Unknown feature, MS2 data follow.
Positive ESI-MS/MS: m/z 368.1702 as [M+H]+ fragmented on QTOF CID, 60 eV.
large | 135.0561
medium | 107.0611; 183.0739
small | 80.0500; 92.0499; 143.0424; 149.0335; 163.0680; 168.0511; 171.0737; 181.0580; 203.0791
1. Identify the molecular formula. C17H20F3N5O
2. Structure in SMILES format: Cc1ccncc1NC(=O)N(C)CC1CCc2nc(C(F)(F)F)cn2C1
